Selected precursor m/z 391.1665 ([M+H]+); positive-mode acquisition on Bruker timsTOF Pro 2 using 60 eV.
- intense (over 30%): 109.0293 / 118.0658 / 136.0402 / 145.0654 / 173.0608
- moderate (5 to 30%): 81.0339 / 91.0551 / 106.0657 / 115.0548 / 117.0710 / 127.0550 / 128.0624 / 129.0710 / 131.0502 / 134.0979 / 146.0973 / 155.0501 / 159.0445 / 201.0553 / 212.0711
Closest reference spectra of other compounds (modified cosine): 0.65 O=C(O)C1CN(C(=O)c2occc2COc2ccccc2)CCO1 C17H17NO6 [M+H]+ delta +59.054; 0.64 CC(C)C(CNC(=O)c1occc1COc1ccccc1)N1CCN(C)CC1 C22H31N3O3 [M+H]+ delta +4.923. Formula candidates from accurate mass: C11H25F3N8S2 (-0.9 ppm), C21H27O5P (-1.0 ppm), C23H22N2O4 (+3.2 ppm), C13H23ClF4N6O (+8.8 ppm); 122 CHNOPSFCl formulas within 10 ppm. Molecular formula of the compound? C23H22N2O4. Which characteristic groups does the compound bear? amide; benzene ring; furan. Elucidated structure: O=C(NCC(=O)N1CCCc2ccccc21)c1occc1COc1ccccc1.
